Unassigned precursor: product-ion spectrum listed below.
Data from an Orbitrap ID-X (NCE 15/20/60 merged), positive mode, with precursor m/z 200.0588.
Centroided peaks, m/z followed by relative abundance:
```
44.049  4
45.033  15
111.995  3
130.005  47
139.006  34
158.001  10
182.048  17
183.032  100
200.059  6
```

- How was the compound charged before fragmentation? [M+H]+
- What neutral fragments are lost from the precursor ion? H3N (ammonia) to 183.032; H2O (water) to 182.048
- Molecular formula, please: C8H10ClN3O
- What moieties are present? amide; primary amine; pyridine; aryl chloride
- Can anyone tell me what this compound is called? Lazabemide
- Any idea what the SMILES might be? NCCNC(=O)c1ccc(Cl)cn1
